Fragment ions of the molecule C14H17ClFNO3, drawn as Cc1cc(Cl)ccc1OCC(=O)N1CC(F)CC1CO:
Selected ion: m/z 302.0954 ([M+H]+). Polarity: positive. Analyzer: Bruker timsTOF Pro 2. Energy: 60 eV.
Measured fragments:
[125.0164, 100], [89.0390, 31] "C7H5+", [130.0668, 28] "C6H9FNO+", [99.0002, 20], [88.0561, 16] "C4H7FN+", [80.0503, 13], [82.0657, 11] "C5H8N+", [91.0545, 10] "C7H7+", [90.0463, 10] "C7H6+", [102.0718, 9] "C5H9FN+", [110.0606, 4], [100.0558, 4] "C5H7FN+"
